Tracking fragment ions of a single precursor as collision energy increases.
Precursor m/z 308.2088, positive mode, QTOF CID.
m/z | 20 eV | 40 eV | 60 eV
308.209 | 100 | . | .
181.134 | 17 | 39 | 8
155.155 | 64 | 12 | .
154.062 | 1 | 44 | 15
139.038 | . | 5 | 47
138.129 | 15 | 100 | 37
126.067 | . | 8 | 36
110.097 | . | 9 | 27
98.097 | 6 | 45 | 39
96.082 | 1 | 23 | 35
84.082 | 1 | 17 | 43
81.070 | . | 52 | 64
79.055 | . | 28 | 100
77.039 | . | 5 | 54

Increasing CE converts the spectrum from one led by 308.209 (C15H26N5O2+) to one led by 79.055 (C6H7+).
Ionization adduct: [M+H]+. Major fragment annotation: 181.134 C10H17N2O+, 155.155 C9H19N2+, 154.062 C6H8N3O2+, 139.038 C5H5N3O2+, 138.129 C9H16N+, 126.067 C5H8N3O+, 110.097 C7H12N+, 98.097 C6H12N+. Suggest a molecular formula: C15H25N5O2. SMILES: COc1nn(C)cc1NC(=O)NCC1CCCCN1C1CC1.
